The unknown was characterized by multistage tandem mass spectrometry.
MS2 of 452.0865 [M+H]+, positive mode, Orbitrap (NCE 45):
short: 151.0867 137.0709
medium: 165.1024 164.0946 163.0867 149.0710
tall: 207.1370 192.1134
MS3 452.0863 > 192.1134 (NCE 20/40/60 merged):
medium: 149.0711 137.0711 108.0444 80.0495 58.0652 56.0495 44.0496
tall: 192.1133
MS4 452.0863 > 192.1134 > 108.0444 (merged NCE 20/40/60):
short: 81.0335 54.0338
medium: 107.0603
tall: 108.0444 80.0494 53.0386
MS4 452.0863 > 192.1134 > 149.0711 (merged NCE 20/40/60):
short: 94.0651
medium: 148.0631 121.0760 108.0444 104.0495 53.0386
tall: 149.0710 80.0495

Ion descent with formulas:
C20H23ClN3O3S2+ -(C10H9ClO2S2)-> C10H14N3O+ -(C2H5N)-> C8H9N2O+
Q: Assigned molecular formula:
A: C20H22ClN3O3S2
Q: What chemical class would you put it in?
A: Organoheterocyclic compounds > Diazinanes > Piperazines
Q: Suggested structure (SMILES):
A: COc1ccc(NS(=O)(=O)c2sc3ccc(Cl)cc3c2C)cc1N1CCNCC1
